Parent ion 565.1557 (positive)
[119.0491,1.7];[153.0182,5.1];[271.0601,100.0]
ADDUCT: [M+H]+
NEUTRAL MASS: 564.1479
FORMULA: C26H28O14
FRAGMENTS: 271.0601 C15H11O5+, 153.0182 C7H5O4+
DIAGNOSTIC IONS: 153.0182 = flavonoid A-ring RDA ion (1,3A+)
CLASS: Flavonoid glycosides
NP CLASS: Shikimates and Phenylpropanoids > Flavonoids > Flavones
SMILES: O=c1cc(-c2ccc(O)cc2)oc2cc(OC3OC(CO)C(O)C(O)C3OC3OCC(O)(CO)C3O)cc(O)c12
NAME: apiin
REPORTED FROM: Petroselinum crispum, Linum salsoloides and others
INSTRUMENT: Orbitrap ID-X
COLLISION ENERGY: NCE 60%
